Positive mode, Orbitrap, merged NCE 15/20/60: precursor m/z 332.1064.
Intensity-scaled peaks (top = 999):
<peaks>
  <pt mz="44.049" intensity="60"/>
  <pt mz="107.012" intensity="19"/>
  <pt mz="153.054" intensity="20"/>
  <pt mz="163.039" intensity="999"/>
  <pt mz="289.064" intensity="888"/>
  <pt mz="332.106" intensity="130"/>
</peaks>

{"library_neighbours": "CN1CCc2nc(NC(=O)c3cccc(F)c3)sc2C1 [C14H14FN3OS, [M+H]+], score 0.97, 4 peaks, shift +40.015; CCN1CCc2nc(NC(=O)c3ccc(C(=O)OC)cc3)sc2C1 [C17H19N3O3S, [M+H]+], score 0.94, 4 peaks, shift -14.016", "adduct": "[M+H]+", "formula": "C16H17N3O3S", "precursor_ion": "C16H18N3O3S+", "smiles": "CN1CCc2nc(NC(=O)c3ccc4c(c3)OCCO4)sc2C1"}
